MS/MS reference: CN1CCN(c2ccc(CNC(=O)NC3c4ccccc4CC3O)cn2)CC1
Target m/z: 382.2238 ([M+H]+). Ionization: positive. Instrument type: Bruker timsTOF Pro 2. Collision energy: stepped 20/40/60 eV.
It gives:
121.0768 / 10 C7H9N2+; 133.0747 / 14 C8H9N2+; 134.0844 / 12 C8H10N2+; 176.0829 / 97 C9H10N3O+; 178.1349 / 32 C10H16N3+; 190.1350 / 100 C11H16N3+; 233.1407 / 10 C12H17N4O+; 382.2254 / 51 C21H28N5O2+
